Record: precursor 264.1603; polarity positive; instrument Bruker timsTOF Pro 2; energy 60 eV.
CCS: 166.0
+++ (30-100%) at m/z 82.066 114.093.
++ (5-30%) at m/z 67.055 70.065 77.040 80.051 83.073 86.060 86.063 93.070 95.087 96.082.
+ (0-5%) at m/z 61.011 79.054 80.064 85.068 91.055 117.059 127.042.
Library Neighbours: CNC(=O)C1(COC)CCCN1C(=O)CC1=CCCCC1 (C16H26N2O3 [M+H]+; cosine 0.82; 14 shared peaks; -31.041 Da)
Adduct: [M+H-NH3]+
Candidate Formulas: C12H25FN2O4 (-0.9 ppm), C13H29O4P (-2.8 ppm), C15H24N2O3 (+3.1 ppm); 14 CHNOPSFCl formulas within 10 ppm
Formula: C15H24N2O3
Diagnostic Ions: 70.065 = pyrrolinium (proline/pyrrolidine immonium)
Groups: amide; methoxy; pyrrolidine
Smiles: COCC1(C(N)=O)CCCN1C(=O)CC1=CCCCC1
